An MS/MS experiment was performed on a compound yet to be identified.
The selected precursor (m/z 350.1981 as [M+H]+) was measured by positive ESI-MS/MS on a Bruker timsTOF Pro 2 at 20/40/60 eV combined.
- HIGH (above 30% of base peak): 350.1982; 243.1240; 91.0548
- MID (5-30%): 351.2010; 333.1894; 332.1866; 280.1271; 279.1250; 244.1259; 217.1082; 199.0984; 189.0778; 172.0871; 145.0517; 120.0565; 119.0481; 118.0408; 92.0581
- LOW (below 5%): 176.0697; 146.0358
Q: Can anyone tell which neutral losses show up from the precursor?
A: H2O (water) to 332.1866
Q: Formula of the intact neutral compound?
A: C20H23N5O
Q: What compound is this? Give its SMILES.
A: CC1(C)CN(C(=O)c2nccn3ccnc23)CCN1Cc1ccccc1
